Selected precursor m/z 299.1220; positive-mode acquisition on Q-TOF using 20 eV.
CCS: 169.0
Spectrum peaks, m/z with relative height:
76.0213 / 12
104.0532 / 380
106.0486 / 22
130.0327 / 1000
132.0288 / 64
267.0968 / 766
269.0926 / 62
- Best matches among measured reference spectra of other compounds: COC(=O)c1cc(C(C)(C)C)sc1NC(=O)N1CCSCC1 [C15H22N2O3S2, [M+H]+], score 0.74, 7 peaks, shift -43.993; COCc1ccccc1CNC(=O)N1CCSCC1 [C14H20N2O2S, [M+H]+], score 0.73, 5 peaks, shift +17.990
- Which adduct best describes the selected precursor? [M+H]+
- Candidate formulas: C13H21ClF2O3 (0.0 ppm), C14H19FN2O2S (-1.4 ppm), C12H13F3N6 (-2.2 ppm), C12H24FO3PS (-6.9 ppm), C19H16F2O (-7.4 ppm); 38 CHNOPSFCl formulas within 10 ppm
- Molecular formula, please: C14H19FN2O2S
- Please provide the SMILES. COC(CNC(=O)N1CCSCC1)c1ccc(F)cc1
